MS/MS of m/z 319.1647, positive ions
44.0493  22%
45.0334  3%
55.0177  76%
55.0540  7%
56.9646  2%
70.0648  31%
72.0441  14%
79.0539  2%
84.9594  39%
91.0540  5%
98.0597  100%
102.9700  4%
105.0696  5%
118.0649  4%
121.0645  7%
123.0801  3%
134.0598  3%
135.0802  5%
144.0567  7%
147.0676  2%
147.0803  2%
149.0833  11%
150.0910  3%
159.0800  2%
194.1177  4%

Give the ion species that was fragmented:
[M+H]+
Best-fit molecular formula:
C17H22N2O4
Can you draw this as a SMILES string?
COc1cccc(C2CN(C(=O)C3CCCC(=O)N3)CCO2)c1
Instrument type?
Orbitrap ID-X
CE:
60% (normalized)
